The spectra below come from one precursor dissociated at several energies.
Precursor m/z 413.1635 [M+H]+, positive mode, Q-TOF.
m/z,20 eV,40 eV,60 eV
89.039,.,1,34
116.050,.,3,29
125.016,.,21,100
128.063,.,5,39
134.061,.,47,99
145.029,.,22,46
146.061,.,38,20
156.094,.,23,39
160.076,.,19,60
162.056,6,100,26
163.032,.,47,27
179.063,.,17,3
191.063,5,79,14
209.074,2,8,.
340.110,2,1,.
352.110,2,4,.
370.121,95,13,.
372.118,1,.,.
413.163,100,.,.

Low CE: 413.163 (C23H26ClN2O3+) most intense. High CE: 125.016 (C7H6Cl+) most intense.
Formula	C23H25ClN2O3
Smiles	CN1CC(C(=O)NCC2(c3cccc(Cl)c3)CCOCC2)c2ccccc2C1=O
